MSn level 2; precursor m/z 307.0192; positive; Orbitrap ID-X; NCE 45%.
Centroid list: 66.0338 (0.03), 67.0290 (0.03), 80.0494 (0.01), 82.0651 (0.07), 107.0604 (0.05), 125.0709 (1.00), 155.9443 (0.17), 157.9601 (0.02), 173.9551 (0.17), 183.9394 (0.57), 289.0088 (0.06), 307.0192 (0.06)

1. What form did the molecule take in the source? [M+H]+
2. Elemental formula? C12H11BrN4O
3. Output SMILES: Cc1cc(C)nc(NC(=O)c2cncc(Br)c2)n1
